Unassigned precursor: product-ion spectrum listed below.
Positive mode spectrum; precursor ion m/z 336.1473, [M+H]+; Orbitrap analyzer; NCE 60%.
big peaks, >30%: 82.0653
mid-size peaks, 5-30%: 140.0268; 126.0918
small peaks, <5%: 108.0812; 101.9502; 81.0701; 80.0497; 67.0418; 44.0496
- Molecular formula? C17H22ClN3O2
- Any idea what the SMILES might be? O=C(CCC1CCNC1)NC1CCN(c2cccc(Cl)c2)C1=O
